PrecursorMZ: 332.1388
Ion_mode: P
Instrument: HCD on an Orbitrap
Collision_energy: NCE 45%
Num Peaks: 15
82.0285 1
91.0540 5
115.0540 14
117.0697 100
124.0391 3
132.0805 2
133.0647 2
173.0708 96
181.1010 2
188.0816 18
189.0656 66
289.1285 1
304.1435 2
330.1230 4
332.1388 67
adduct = [M+H]+
neutral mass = 331.1321
precursor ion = C20H18N3O2+
fragments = 188.0816 C10H10N3O+, 173.0708 C10H9N2O+, 117.0697 C9H9+, 115.0540 C9H7+, 91.0540 C7H7+
formula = C20H17N3O2
rdbe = 14
groups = benzene ring
smiles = CCc1nc2cc(-c3noc(C4(c5ccccc5)CC4)n3)ccc2o1
